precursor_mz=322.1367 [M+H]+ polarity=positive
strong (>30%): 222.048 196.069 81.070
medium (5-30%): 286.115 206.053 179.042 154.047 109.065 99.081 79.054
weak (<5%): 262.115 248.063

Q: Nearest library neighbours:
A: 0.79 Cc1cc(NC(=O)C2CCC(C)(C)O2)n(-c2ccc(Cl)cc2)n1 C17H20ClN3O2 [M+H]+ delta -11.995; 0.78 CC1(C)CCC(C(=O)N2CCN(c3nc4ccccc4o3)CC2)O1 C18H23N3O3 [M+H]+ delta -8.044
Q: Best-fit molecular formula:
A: C16H17F2N3O2
Q: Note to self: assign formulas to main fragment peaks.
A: 222.048 C10H6F2N3O+, 196.069 C9H8F2N3+, 81.070 C6H9+
Q: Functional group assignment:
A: amide, benzene ring, pyrazole, aryl fluoride
Q: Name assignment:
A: N-[3-(2,3-difluorophenyl)-1H-pyrazol-5-yl]-5,5-dimethyloxolane-2-carboxamide
Q: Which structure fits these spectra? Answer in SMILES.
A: CC1(C)CCC(C(=O)Nc2cc(-c3cccc(F)c3F)n[nH]2)O1
Q: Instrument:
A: Bruker timsTOF Pro 2
Q: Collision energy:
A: 40 eV
Q: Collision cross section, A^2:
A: 177.1
